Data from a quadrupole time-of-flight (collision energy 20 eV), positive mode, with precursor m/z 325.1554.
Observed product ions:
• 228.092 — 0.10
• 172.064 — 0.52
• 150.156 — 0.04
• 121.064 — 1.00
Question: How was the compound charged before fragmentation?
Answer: [M+H]+
Question: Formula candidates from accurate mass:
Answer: C12H26ClN4O2P (-0.2 ppm), C19H20N2O3 (+2.3 ppm), C18H25ClO3 (-3.4 ppm), C7H20F4N8S (+4.2 ppm), C15H26ClFO4 (-6.9 ppm); 42 CHNOPSFCl formulas within 10 ppm
Question: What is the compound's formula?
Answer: C19H20N2O3
Question: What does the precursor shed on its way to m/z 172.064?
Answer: C9H13O2
Question: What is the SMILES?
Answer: c1ccc(C(OC)c2nnc(COc3cc(C)ccc3C)o2)cc1
